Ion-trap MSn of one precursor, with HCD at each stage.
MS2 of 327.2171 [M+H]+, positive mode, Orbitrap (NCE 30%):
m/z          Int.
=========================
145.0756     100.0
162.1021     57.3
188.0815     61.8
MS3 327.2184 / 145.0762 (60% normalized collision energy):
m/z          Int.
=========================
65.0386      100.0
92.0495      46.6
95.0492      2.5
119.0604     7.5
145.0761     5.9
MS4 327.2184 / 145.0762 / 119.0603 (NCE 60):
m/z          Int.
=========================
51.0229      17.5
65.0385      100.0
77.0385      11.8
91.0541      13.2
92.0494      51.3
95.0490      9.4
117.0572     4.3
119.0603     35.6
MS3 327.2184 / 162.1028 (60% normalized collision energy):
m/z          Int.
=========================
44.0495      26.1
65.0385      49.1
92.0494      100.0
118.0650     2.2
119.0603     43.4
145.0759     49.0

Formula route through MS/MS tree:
C19H27N4O+, minus C10H18N2O gives C9H9N2+, minus C2H2 gives C7H7N2+
C19H27N4O+, minus C10H15NO gives C9H12N3+
Q: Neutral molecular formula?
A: C19H26N4O
Q: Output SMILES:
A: CC(NC(=O)NC1CCC2CCCC2C1)c1nc2ccccc2[nH]1
